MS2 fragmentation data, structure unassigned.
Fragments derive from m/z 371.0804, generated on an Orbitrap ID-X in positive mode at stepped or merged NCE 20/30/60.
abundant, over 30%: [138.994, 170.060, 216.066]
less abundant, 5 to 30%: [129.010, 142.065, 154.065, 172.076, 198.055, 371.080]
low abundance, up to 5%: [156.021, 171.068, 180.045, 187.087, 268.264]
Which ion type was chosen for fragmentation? [M+H]+. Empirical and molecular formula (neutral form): C19H15ClN2O4. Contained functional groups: carboxylic acid, amide, benzene ring, pyridine, aryl chloride. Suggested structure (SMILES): O=C(NC(Cc1cc(=O)[nH]c2ccccc12)C(=O)O)c1ccc(Cl)cc1. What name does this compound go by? rebamipide.
